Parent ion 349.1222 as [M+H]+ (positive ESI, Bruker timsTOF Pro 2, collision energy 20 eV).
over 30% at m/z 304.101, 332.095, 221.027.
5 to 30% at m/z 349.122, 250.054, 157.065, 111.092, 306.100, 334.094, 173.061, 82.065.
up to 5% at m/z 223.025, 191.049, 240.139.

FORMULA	C17H20N2O4S
NEUTRAL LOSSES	H3N (ammonia) to 332.095; CH3NO (formamide (or NH3 + CO)) to 304.101
GROUPS	amide; methoxy; sulfonamide; benzene ring; piperidine
SMILES	S(=O)(=O)(c1ccc2cc(OC)ccc2c1)N1CCC(C(N)=O)CC1
